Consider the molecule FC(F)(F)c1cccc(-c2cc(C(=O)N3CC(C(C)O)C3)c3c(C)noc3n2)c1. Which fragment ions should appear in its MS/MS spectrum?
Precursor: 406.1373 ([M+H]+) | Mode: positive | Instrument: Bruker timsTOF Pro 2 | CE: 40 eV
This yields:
<peaks>
* 106.0291 : 4
* 220.0381 : 16 <C14H6NO2+>
* 243.0375 : 5
* 249.0645 : 8 <C13H8F3N2+>
* 250.0481 : 8
* 252.0634 : 5
* 263.0443 : 7
* 277.0598 : 49
* 279.0744 : 5 <C14H10F3N2O+>
* 291.0384 : 18 <C14H6F3N2O2+>
* 293.0532 : 6 <C14H8F3N2O2+>
* 304.0703 : 8 <C15H9F3N3O+>
* 305.0546 : 37 <C15H8F3N2O2+>
* 307.0699 : 67 <C15H10F3N2O2+>
* 322.0813 : 55 <C15H11F3N3O2+>
* 334.0812 : 100 <C16H11F3N3O2+>
* 346.0804 : 4 <C17H11F3N3O2+>
* 362.1120 : 6 <C18H15F3N3O2+>
* 388.1299 : 4 <C20H17F3N3O2+>
* 406.1389 : 7 <C20H19F3N3O3+>
</peaks>
